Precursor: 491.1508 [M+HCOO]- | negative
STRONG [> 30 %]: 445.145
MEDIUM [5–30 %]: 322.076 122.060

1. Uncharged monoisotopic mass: 446.1525
2. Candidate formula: C23H22N6O2S
3. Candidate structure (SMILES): COc1cccc(NC(=O)C2CCN(c3nc4ccc(-c5cncnc5)nc4s3)CC2)c1
4. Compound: N-(3-METHOXYPHENYL)-1-[5-(PYRIMIDIN-5-YL)-[1,3]THIAZOLO[5,4-B]PYRIDIN-2-YL]PIPERIDINE-4-CARBOXAMIDE
5. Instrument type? Orbitrap ID-X
6. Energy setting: NCE 20
